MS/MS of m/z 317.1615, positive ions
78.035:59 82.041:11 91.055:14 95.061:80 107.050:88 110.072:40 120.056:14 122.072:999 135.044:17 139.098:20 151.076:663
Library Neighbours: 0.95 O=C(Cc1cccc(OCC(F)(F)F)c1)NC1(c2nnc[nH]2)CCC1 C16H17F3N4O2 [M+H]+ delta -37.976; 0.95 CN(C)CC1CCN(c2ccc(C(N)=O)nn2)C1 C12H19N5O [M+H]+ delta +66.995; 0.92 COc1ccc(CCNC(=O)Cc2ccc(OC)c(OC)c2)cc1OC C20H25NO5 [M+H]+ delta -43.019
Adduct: [M+H]+
Neutral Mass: 316.1535
Formula: C16H20N4O3
Precursor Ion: C16H21N4O3+
Fragments: 151.076 C9H11O2+; 122.072 C6H8N3+; 110.072 C5H8N3+; 107.050 C7H7O+; 78.035 C5H4N+
Name: 2-(3,4-dimethoxyphenyl)-N-[1-(4H-1,2,4-triazol-3-yl)cyclobutyl]acetamide
Smiles: COc1ccc(CC(=O)NC2(c3nnc[nH]3)CCC2)cc1OC
Instrument: Bruker timsTOF Pro 2
Collision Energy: 40 eV
Ccs: 177.4
